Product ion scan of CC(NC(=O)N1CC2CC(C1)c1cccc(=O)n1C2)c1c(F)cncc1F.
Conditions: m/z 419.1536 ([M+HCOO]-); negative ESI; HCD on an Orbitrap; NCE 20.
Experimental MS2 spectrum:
{"mz": [44.9977, 114.0156, 163.0310, 165.0464, 258.1244, 312.1155, 351.1544, 353.1418, 373.1487],
 "intensity": [100, 39, 2, 3, 3, 38, 16, 6, 16],
 "assignment": ["", "C5H2F2N-", "C8H4FN2O-", "C8H6FN2O-", "C14H16N3O2-", "", "", "C19H18FN4O2-", "C19H19F2N4O2-"]}
